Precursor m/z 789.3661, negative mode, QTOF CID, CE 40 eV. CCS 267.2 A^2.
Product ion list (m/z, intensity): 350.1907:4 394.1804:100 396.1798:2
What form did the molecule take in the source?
[2M-H]-
Give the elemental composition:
C19H29N3O4S
Q: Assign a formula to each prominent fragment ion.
394.1804 C19H28N3O4S-; 350.1907 C18H28N3O2S-
Sum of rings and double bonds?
7
Please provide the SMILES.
CCc1nc(S(=O)(=O)N2CC(C(=O)O)C(C3CCCC3)C2)cn1CC1CC1
